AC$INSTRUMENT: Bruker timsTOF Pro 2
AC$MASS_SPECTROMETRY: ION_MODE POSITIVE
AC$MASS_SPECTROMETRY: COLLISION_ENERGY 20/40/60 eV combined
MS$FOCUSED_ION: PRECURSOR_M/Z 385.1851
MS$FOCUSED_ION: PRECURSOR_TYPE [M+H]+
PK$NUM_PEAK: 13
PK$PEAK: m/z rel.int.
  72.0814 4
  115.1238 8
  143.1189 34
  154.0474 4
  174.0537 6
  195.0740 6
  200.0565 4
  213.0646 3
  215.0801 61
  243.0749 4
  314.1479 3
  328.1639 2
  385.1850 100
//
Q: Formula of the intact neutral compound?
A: C18H23F3N4O2
Q: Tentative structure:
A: c1(C(F)(F)F)nc(C)nc2c1CC(C(=O)N1CCCN(CC)C(=O)C1)CC2
